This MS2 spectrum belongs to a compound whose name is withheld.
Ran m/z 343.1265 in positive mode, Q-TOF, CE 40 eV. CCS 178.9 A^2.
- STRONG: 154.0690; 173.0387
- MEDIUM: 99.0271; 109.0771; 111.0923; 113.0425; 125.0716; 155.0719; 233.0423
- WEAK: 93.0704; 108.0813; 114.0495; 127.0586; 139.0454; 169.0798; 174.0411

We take [M+H]+, so the intact neutral weighs 343.1265 - 1.0073 = 342.1192 Da.
Formula: C14H22N4O2S2, +2.4 ppm, RDBE 6 (one of 76 candidates at 10 ppm).
Key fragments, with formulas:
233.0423 C8H13N2O2S2+, loss of C6H10N2
154.0690 C8H12NS+, loss of C6H11N3O2S
111.0923 C6H11N2+, loss of C8H12N2O2S2
109.0771 C6H9N2+, loss of C8H14N2O2S2
Substructures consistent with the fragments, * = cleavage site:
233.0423 *S(=O)(=O)NCc1nc(C(C)(C)C)cs1
154.0690 *Cc1nc(C(C)(C)C)cs1
111.0923 *c1c(C)nn(C)c1C
109.0771 *c1c(C)nn(C)c1C
Here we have N-[(4-tert-butyl-1,3-thiazol-2-yl)methyl]-1,3,5-trimethyl-1H-pyrazole-4-sulfonamide, C14H22N4O2S2, whose SMILES is Cc1nn(C)c(C)c1S(=O)(=O)NCc1nc(C(C)(C)C)cs1.
